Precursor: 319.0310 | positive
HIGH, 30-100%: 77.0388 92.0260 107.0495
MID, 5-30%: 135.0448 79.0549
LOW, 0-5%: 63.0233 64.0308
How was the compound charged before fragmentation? [M+H]+
Possible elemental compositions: C15H11ClN2O2S (+2.3 ppm), C13H7F5N2S (-4.0 ppm), C16H3F5N2 (+6.6 ppm), C7H10Cl2F2N6O2 (+8.5 ppm); 95 CHNOPSFCl formulas within 10 ppm
Which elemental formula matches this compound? C15H11ClN2O2S
Interpreted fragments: 135.0448 C8H7O2+; 107.0495 C7H7O+; 79.0549 C6H7+; 77.0388 C6H5+
Output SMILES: COc1cccc(C(=O)Nc2nc3ccc(Cl)cc3s2)c1
Known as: N-(6-chloro-1,3-benzothiazol-2-yl)-3-methoxybenzamide
Instrument: Bruker timsTOF Pro 2
Collision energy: 60 eV
CCS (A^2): 172.8
